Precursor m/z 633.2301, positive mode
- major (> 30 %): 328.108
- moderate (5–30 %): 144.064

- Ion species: [2M+Na]+
- Top-ranked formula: C15H19N3O2S
- Instrument: Bruker timsTOF Pro 2
- CE: stepped 20/40/60 eV
- CCS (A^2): 290.5
